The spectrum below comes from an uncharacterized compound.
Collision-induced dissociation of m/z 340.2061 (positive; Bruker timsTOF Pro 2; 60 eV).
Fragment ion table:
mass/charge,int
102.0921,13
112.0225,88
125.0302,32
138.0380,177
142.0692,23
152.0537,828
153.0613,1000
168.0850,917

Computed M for [M+H]+: 340.2061 - 1.0073 = 339.1988
Taking C17H29N3O2S from the 28 candidates at 10 ppm (+2.3 ppm error, RDBE 5).
Going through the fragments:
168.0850 C9H14NS+, loss of C8H16N2O2
153.0613 C8H11NS+, loss of C9H19N2O2
152.0537 C8H10NS+, loss of C9H20N2O2
138.0380 C7H8NS+, loss of C10H22N2O2
112.0225 C5H6NS+, loss of C12H24N2O2
Record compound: N-(2-{[1-(4-tert-butyl-1,3-thiazol-2-yl)ethyl]carbamoyl}ethyl)-2,2-dimethylpropanamide [C17H29N3O2S] n1c(C(C)(C)C)csc1C(C)NC(=O)CCNC(=O)C(C)(C)C
